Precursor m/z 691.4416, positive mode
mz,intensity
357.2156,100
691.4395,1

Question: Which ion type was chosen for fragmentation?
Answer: [2M+Na]+
Question: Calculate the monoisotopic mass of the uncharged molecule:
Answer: 334.2256
Question: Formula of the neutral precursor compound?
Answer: C19H30N2O3
Question: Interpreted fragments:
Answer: 357.2156 C19H30N2NaO3+
Question: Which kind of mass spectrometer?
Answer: Bruker timsTOF Pro 2
Question: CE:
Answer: stepped 20/40/60 eV
Question: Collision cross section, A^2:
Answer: 265.5
